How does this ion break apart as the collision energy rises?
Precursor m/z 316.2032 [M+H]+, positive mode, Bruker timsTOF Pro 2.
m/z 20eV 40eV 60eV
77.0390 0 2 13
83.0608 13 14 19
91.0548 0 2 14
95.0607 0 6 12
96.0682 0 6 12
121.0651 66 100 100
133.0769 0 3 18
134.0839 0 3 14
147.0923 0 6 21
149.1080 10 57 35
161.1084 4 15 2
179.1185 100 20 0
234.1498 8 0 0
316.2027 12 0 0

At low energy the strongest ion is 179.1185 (C10H15N2O+), but at high energy 121.0651 (C8H9O+) outgrows it.
Fragments	179.1185 C10H15N2O+; 161.1084 C10H13N2+; 149.1080 C9H13N2+; 147.0923 C9H11N2+; 134.0839 C8H10N2+; 133.0769 C8H9N2+; 121.0651 C8H9O+; 96.0682 C5H8N2+
Formula	C18H25N3O2
Smiles	COc1ccc(CNC(c2nccn2C)C2CCOCC2)cc1
